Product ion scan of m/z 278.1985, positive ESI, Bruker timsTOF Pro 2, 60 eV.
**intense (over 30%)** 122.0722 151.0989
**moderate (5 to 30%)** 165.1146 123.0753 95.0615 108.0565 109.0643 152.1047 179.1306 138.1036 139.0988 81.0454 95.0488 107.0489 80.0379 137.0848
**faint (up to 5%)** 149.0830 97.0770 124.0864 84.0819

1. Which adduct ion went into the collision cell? [M+H]+
2. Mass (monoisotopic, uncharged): 277.1903
3. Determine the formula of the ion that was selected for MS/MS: C14H24N5O+
4. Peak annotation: 165.1146 C8H13N4+; 151.0989 C7H11N4+; 122.0722 C6H8N3+
5. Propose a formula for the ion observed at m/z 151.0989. C7H11N4+
6. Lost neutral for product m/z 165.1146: C6H11NO
7. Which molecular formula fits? C14H23N5O
8. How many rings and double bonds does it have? 6
9. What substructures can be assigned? amide, aniline nitrogen, pyrimidine
10. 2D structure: CN(C)c1nccc(N2CCCN(C(=O)CC)CC2)n1
